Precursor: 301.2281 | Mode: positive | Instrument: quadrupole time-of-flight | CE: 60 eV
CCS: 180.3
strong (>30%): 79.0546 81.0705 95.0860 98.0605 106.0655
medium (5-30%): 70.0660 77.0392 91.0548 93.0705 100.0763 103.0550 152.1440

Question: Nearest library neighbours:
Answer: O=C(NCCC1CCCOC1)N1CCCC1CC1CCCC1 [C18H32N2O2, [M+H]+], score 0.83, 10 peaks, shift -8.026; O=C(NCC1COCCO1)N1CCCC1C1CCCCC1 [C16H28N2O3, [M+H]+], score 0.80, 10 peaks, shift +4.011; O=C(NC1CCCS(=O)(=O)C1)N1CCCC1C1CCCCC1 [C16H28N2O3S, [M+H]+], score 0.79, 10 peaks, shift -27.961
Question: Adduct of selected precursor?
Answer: [M+H]+
Question: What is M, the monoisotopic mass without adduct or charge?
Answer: 300.2202
Question: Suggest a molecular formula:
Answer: C19H28N2O
Question: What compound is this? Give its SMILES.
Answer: NC(CC(=O)N1CCCC1CC1CCCC1)c1ccccc1
Question: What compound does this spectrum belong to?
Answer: 3-amino-1-[2-(cyclopentylmethyl)pyrrolidin-1-yl]-3-phenylpropan-1-one
